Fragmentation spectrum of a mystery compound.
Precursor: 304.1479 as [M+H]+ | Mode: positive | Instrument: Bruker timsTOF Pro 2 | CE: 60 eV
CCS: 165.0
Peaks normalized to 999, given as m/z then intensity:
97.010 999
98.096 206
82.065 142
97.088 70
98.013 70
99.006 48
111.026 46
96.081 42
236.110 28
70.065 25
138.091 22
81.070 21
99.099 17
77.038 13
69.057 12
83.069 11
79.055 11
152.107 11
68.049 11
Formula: C16H21N3OS
Smiles: O=C(CCc1ccsc1)N1CCCCC1Cn1cccn1
